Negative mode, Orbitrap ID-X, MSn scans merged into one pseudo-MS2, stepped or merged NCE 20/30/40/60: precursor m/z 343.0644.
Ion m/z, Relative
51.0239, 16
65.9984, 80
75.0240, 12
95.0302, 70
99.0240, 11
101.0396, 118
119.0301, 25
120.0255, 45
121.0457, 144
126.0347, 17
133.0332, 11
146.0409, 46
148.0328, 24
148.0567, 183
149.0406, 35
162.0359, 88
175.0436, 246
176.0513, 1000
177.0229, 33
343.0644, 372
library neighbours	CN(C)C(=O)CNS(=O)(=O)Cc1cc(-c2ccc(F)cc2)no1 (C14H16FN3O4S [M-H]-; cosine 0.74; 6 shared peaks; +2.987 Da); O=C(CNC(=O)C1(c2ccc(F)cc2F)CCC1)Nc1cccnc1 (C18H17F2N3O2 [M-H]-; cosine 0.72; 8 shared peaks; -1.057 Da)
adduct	[M-H]-
formula	C18H14ClFN2O2
fragments	176.0513 C10H7FNO-; 162.0359 C9H5FNO-; 148.0567 C9H7FN-; 95.0302 C6H4F-; 65.9984 C3NO-
groups	amide, benzene ring, aryl fluoride, aryl chloride
smiles	Cc1c(Cl)cccc1NC(=O)Cc1cc(-c2ccc(F)cc2)on1
